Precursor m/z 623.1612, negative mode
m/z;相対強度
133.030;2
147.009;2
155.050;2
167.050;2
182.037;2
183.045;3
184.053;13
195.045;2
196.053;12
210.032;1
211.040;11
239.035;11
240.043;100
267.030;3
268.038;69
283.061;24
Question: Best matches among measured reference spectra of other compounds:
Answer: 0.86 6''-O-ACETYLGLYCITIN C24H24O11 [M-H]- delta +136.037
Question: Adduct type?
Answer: [M+HCOO]-
Question: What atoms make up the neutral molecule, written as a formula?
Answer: C27H30O14
Question: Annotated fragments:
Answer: 283.061 C16H11O5-, 268.038 C15H8O5-, 240.043 C14H8O4-, 239.035 C14H7O4-
Question: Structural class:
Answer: Phenylpropanoids and polyketides / Isoflavonoids
Question: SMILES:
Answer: COc1cc2c(=O)c(-c3ccc(O)cc3)coc2cc1OC1OC(COC2OCC(O)C(O)C2O)C(O)C(O)C1O
Question: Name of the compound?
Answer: 6''-O-xylosyl-glycitin
Question: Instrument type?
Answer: Orbitrap ID-X, MSn scans merged into one pseudo-MS2
Question: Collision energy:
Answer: merged NCE 15/20/40/60
